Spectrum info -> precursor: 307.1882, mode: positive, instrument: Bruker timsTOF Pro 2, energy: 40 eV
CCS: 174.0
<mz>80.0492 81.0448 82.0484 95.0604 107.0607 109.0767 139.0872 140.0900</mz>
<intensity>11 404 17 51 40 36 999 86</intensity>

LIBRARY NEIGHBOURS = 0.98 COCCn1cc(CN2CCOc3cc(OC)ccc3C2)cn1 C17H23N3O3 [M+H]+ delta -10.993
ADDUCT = [M+H]+
FORMULA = C14H22N6O2
FRAGMENTS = 139.0872 C7H11N2O+; 95.0604 C5H7N2+; 81.0448 C4H5N2+
SMILES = COCCn1cc(CN2CC(OC)C(c3c[nH]nn3)C2)cn1
